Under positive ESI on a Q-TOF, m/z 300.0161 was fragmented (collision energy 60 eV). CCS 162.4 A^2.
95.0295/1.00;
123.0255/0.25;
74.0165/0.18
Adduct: [M+H]+
Candidate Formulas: C10H4F3N5OS (-0.1 ppm), C12H10FNO3S2 (+0.7 ppm), C9H15Cl2N3S2 (+1.3 ppm), C10H9F4NOS2 (+8.9 ppm), C5H10F4N3O3PS (-9.5 ppm); 59 CHNOPSFCl formulas within 10 ppm
Formula: C12H10FNO3S2
Fragments: 95.0295 C6H4F+
Smiles: CS(=O)(=O)c1ccsc1NC(=O)c1cccc(F)c1
